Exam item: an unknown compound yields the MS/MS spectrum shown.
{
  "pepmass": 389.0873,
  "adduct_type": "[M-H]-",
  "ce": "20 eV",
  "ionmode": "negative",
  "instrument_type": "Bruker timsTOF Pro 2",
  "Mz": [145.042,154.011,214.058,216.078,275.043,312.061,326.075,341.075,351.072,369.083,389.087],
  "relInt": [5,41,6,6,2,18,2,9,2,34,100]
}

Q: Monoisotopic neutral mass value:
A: 390.0940
Q: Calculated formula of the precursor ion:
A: C18H12F3N4O3-
Q: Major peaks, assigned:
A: 369.083 C18H11F2N4O3-, 216.078 C11H10N3O2-, 154.011 C7H2F2NO-
Q: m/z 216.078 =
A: C11H10N3O2-
Q: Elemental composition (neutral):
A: C18H13F3N4O3
Q: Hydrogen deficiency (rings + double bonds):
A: 13
Q: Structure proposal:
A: CN(CC(=O)Nc1ccc(F)c(F)c1F)C(=O)c1n[nH]c(=O)c2ccccc12
